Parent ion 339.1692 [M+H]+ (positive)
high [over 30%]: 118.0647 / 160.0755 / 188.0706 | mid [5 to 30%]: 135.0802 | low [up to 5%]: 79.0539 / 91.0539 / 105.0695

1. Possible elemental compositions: C12H26N4O5S (-1.4 ppm), C13H27FN4OS2 (+2.6 ppm), C20H22N2O3 (-3.3 ppm), C18H21F3N2O (+3.9 ppm); 22 CHNOPSFCl formulas within 5 ppm
2. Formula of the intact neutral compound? C20H22N2O3
3. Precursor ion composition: C20H23N2O3+
4. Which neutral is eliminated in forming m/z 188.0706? C9H13NO
5. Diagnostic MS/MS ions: 91.0539 = benzyl/tropylium
6. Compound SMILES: COc1cc(C)cc(CNC(=O)C2Cc3ccccc3N2C(C)=O)c1
7. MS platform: Orbitrap ID-X
8. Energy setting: stepped or merged NCE 15/20/60
